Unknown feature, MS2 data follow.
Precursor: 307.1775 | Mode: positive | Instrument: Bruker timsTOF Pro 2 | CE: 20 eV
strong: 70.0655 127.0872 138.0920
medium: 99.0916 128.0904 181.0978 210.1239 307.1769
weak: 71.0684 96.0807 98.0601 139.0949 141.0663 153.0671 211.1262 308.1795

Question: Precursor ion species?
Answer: [M+H]+
Question: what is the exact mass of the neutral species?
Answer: 306.1692
Question: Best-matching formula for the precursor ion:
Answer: C15H23N4O3+
Question: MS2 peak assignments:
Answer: 210.1239 C10H16N3O2+, 181.0978 C9H13N2O2+, 138.0920 C8H12NO+, 127.0872 C6H11N2O+, 70.0655 C4H8N+
Question: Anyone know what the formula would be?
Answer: C15H22N4O3
Question: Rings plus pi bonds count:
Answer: 7
Question: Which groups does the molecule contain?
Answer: lactam; urea
Question: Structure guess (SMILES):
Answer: C(=O)(NC(CC)c1c(C)noc1C)N1CC(=O)N(C2CC2)C1
Question: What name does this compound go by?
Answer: 3-cyclopropyl-N-[1-(3,5-dimethyl-1,2-oxazol-4-yl)propyl]-4-oxoimidazolidine-1-carboxamide
